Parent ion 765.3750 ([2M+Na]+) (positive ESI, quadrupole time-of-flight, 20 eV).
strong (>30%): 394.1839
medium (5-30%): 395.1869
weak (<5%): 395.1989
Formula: C17H24F3N5O
